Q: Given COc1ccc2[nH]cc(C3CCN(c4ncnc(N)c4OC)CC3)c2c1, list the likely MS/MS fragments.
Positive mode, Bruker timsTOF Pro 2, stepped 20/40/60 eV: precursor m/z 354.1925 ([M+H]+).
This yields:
**low [0-5%]** 126.055,137.047 [C5H5N4O+],139.064,160.076 [C10H10NO+],172.076 [C11H10NO+],186.092 [C12H12NO+],192.101,198.091 [C13H12NO+],214.120,339.170 [C18H21N5O2+]
**mid [5-30%]** 111.043,125.057,151.062 [C6H7N4O+],153.078 [C6H9N4O+],166.085,187.099 [C10H11N4+],207.125 [C10H15N4O+],270.112,283.120
**high [30-100%]** 354.193 [C19H24N5O2+]
